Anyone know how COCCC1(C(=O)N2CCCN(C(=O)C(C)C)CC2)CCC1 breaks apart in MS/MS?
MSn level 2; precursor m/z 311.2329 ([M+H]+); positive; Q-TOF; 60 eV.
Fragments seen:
peak_mz <- c(81.0703, 79.0547, 77.0390, 84.0812, 83.0858, 124.0764)
intensity <- c(100, 99, 23, 5, 3, 3)
CCS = 170.2
